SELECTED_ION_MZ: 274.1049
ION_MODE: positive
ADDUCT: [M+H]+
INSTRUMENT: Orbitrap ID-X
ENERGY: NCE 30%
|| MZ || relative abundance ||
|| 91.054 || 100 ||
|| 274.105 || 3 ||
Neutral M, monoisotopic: 273.0977
MolecularFormula: C13H14F3NO2
Which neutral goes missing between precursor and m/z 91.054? C6H8F3NO2
What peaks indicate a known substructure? 91.054 = benzyl/tropylium
Total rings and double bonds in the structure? 6
Structure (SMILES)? O=C(O)C1CN(Cc2ccccc2)CC1C(F)(F)F
